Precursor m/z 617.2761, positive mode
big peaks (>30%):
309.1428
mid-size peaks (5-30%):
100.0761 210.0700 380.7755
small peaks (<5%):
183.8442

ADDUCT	[2M+H]+
FORMULA	C13H19F3N2O3
PRECURSOR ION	C26H39F6N4O6+
FRAGMENTS	100.0761 C5H10NO+
SMILES	O=C(NC1C2COCC21)N1CCCC(O)(C(F)(F)F)CC1
NAME	4-hydroxy-N-[(1R,5S,6R)-3-oxabicyclo[3.1.0]hexan-6-yl]-4-(trifluoromethyl)azepane-1-carboxamide
INSTRUMENT	Bruker timsTOF Pro 2
COLLISION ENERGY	20 eV
CCS	224.0
